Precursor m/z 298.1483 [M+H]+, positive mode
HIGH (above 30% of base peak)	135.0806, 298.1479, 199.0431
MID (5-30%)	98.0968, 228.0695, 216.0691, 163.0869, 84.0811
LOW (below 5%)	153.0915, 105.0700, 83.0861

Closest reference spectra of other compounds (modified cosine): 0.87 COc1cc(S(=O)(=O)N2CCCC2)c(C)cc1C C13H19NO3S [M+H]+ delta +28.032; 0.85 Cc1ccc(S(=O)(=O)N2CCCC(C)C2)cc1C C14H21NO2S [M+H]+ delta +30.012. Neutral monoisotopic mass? 297.1399. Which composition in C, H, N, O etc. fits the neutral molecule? C15H23NO3S. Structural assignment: COc1cc(S(=O)(=O)N2CCCCC2C)c(C)cc1C. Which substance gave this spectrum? 1-(5-methoxy-2,4-dimethylbenzenesulfonyl)-2-methylpiperidine. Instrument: Bruker timsTOF Pro 2. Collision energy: 20 eV.
